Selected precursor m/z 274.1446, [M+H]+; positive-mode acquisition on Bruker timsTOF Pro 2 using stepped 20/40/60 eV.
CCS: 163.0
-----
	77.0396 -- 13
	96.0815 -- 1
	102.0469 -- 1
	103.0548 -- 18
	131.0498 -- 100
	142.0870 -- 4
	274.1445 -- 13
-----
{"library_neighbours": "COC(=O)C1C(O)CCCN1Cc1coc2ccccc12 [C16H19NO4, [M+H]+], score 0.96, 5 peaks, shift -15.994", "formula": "C16H19NO3", "precursor_ion": "C16H20NO3+", "smiles": "CC1CN(Cc2coc3ccccc23)CC1(C)C(=O)O"}
